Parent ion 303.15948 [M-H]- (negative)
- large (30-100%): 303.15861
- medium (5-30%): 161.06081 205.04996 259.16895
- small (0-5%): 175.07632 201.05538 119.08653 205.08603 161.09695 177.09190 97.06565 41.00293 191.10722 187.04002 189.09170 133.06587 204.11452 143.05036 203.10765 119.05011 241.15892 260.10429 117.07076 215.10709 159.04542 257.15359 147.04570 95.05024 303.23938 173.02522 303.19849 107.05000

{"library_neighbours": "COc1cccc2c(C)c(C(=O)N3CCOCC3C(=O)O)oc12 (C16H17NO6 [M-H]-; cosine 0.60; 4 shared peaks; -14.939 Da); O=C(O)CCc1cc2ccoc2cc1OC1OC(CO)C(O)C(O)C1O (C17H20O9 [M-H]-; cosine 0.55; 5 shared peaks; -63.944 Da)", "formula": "C18H24O4", "precursor_ion": "C18H23O4-", "neutral_losses": "CO2 (carbon dioxide) to 259.16895", "class": "Benzene and substituted derivatives / Benzoic acids and derivatives", "np_class": "Shikimates and Phenylpropanoids; Coumarins", "smiles": "CC=CCCC1Cc2cc(O)c(CCCC)c(O)c2C(=O)O1", "name": "(R)-7-butyl-6,8-dihydroxy-3-[(3E)-pent-3-en-1-yl]-3,4-dihydroisochromen-1-one", "instrument": "Orbitrap ID-X", "collision_energy": "stepped or merged NCE 20/45/60"}
